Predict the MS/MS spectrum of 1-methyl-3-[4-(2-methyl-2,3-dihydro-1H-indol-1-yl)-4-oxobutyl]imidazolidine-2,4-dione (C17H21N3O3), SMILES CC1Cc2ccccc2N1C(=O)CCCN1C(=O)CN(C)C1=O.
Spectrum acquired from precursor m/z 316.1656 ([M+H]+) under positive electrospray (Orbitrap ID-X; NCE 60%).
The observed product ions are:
MODERATE: m/z 42.0337, 56.0129, 69.0332, 84.0441, 97.0758, 106.0649, 110.0598, 115.0503, 132.0807, 139.0865, 145.0606
INTENSE: m/z 44.0493, 70.0648, 82.0649, 99.0550, 126.0548, 127.0500, 127.0864, 134.0963, 155.0815
